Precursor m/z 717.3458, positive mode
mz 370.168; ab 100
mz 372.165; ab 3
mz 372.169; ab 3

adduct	[2M+Na]+
formula	C17H25N5OS
fragments	370.168 C17H25N5NaOS+
instrument	Bruker timsTOF Pro 2
collision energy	20 eV
ccs	268.1
